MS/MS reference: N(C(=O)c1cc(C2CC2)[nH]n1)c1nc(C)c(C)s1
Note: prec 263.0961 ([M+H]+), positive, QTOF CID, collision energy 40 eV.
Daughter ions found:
STRONG, > 30 %	129.049 [C5H9N2S+], 135.056 [C7H7N2O+]
MEDIUM, 5–30 %	77.039, 245.086 [C12H13N4S+]
WEAK, ≤ 5 %	79.055, 87.027
Collision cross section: 160.3
